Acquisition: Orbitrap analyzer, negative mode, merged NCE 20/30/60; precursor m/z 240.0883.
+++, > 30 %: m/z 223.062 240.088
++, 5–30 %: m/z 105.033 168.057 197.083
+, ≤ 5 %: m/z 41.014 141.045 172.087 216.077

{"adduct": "[M-H]-", "formula": "C12H11N5O", "smiles": "Nc1nc(=O)c2[nH]cc(Cc3cccnc3)c2[nH]1", "name": "2-amino-7-(pyridin-3-ylmethyl)-1,5-dihydropyrrolo[3,2-d]pyrimidin-4-one"}
